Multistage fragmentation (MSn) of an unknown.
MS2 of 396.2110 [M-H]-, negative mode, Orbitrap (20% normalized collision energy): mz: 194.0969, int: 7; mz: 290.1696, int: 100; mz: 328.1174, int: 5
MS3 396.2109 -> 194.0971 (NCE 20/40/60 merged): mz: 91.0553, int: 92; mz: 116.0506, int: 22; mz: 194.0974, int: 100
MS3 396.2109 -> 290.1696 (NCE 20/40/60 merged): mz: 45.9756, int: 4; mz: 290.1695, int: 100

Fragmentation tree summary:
C23H30N3OS- -(C9H18N2OS)-> C14H12N-
C23H30N3OS- -(C7H6O)-> C16H24N3S-
formula: C23H31N3OS
smiles: CN(C)C1CCCCC1NC(=S)NC(c1ccccc1)C(O)c1ccccc1
